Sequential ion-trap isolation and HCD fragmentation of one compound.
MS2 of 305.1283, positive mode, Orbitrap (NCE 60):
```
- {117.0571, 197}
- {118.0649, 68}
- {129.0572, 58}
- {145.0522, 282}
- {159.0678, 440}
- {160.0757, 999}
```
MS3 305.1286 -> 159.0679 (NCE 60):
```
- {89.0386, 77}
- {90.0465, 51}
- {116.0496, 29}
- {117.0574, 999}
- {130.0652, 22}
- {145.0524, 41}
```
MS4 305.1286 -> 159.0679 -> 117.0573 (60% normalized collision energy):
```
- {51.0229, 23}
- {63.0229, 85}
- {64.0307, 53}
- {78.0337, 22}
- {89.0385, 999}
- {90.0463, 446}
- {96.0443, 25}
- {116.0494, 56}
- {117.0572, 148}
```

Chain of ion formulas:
C19H17N2O2+ -(C9H8NO)-> C10H9NO+ -(C2H2O)-> C8H7N+
Adduct	[M+H]+
Formula	C19H16N2O2
Smiles	COc1ccc2nccc(C(=O)N3Cc4ccccc4C3)c2c1
